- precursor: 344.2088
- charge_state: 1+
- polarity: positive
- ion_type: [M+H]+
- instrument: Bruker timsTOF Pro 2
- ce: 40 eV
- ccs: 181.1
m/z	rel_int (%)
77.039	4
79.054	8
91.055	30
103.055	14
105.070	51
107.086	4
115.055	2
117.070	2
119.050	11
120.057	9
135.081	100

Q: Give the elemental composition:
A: C18H25N5O2
Q: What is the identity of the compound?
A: 8-(1-{[4-(methoxymethyl)phenyl]methyl}-1H-1,2,3,4-tetrazol-5-yl)-6-methyl-5-oxa-8-azaspiro[3.5]nonane
Q: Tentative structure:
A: COCc1ccc(Cn2nnnc2N2CC(C)OC3(CCC3)C2)cc1
